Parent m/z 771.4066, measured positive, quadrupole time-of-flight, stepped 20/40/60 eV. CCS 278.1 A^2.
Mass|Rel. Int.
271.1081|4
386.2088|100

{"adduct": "[2M+H]+", "formula": "C21H27N3O4", "fragments": "386.2088 C21H28N3O4+, 271.1081 C15H15N2O3+", "smiles": "Cc1nn(-c2ccc(C(=O)NC(C)C3CCCO3)cc2)c(C)c1CCC(=O)O"}
